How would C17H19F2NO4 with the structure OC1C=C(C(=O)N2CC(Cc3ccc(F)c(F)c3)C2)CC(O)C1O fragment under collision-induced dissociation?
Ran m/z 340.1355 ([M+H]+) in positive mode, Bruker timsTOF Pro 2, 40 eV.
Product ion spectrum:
127.036 : 100 C7H5F2+, 167.067 : 99 C10H9F2+, 147.061 : 26 C10H8F+, 121.029 : 25 C7H5O2+, 93.034 : 18 C6H5O+, 83.049 : 18 C5H7O+, 165.051 : 17 C10H7F2+, 276.120 : 15 C16H16F2NO+
Collision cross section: 175.8
